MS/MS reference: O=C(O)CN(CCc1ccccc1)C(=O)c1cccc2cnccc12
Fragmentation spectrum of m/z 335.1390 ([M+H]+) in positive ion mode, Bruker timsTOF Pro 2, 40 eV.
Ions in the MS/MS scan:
strong (>30%): 129.0581 [C9H7N+] 158.0608 [C10H8NO+] 174.0557
medium (5-30%): 105.0704 [C8H9+] 156.0453 [C10H6NO+] 185.0716 [C11H9N2O+] 187.0869 [C11H11N2O+] 199.0864 [C12H11N2O+] 277.1338 [C18H17N2O+] 291.1496 [C19H19N2O+] 335.1387 [C20H19N2O3+]
weak (<5%): 143.0739 [C10H9N+] 157.0526 [C10H7NO+] 231.0774 [C12H11N2O3+] 289.1339 [C19H17N2O+]
